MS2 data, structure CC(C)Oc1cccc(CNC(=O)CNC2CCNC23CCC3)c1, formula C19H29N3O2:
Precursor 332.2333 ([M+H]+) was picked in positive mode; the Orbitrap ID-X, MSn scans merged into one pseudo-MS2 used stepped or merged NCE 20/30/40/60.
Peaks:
67.042[2.3] "C4H5N+"
67.054[2.8] "C5H7+"
68.049[2.6] "C4H6N+"
69.070[4.7] "C5H9+"
81.070[7.3] "C6H9+"
82.065[17.2] "C5H8N+"
93.070[2.8] "C7H9+"
107.049[6.2] "C7H7O+"
110.096[100.0] "C7H12N+"
139.123[2.8] "C8H15N2+"
149.096[3.4] "C10H13O+"
332.233[21.9] "C19H30N3O2+"
